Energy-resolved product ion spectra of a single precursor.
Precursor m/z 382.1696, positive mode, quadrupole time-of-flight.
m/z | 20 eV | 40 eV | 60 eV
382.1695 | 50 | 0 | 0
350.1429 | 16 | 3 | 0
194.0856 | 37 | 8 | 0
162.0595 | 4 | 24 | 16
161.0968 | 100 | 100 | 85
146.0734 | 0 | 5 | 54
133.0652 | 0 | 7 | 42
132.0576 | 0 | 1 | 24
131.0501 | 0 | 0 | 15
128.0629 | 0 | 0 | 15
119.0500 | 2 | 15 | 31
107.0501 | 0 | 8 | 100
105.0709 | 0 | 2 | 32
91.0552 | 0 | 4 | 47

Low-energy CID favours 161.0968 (C11H13O+), whereas high-energy CID favours 107.0501 (C7H7O+).
Q: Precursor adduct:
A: [M+H]+
Q: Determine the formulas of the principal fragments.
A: 350.1429 C18H24NO4S+; 194.0856 C7H16NO3S+; 162.0595 C6H12NO2S+; 161.0968 C11H13O+; 146.0734 C10H10O+; 133.0652 C9H9O+; 132.0576 C9H8O+; 131.0501 C9H7O+
Q: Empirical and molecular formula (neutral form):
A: C19H27NO5S
Q: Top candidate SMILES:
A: O=C(C1CC(C)(C)Oc2ccccc21)N(CCOC)C1CCS(=O)(=O)C1
